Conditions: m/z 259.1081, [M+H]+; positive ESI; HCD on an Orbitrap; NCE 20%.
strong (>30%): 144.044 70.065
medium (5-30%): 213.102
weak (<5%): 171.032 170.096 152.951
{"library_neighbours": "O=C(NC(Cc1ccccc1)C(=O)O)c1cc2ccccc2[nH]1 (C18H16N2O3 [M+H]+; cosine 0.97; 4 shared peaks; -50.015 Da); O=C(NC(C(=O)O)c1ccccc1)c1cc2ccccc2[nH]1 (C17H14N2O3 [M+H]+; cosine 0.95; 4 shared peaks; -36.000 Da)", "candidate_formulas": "C14H14N2O3 (+1.5 ppm), C7H20ClN4O2P (-1.6 ppm), C9H17F3N2OS (-2.1 ppm), C11H18ClF3O (+3.9 ppm); 13 CHNOPSFCl formulas within 5 ppm", "formula": "C14H14N2O3", "fragments": "213.102 C13H13N2O+, 144.044 C9H6NO+, 70.065 C4H8N+", "smiles": "O=C(NC1(C(=O)O)CCC1)c1cc2ccccc2[nH]1", "name": "1-(1H-indole-2-amido)cyclobutane-1-carboxylic acid"}
